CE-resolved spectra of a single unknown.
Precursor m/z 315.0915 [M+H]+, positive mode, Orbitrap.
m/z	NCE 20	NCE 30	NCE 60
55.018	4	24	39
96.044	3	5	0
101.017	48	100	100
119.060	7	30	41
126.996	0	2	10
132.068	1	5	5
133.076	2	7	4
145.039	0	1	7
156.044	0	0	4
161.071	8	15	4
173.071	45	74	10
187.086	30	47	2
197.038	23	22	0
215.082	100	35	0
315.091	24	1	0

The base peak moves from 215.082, C12H11N2O2+, at the lowest energy to 101.017, C3H5N2S+, at the highest.
fragments	215.082 C12H11N2O2+; 187.086 C11H11N2O+; 173.071 C10H9N2O+; 161.071 C9H9N2O+; 119.060 C7H7N2+; 101.017 C3H5N2S+; 55.018 C3H3O+
formula	C15H14N4O2S
smiles	O=C(CCCc1nc(-c2ccccc2)no1)Nc1nccs1
